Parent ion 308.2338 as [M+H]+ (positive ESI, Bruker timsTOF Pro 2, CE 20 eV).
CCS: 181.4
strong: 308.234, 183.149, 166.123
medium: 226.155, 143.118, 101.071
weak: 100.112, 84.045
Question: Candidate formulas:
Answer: C17H29N3O2 (+1.8 ppm), C14H30FN3O3 (-1.9 ppm), C12H30ClN7 (+4.6 ppm); 9 CHNOPSFCl formulas within 10 ppm
Question: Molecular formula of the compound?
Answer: C17H29N3O2
Question: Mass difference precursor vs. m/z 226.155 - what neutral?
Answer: C6H10
Question: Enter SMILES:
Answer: O=C(NC1CCCCC1)NC1CC(=O)N(C2CCCCC2)C1
